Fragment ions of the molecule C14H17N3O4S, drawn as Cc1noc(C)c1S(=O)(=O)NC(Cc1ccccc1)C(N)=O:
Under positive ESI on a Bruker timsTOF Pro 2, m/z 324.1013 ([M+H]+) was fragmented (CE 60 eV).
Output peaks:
mz_values <- c(120.0815, 118.0650, 117.9960, 117.0579, 103.0542, 97.0528, 91.0543, 77.0390)
intensity_values <- c(80, 47, 100, 23, 85, 53, 85, 32)
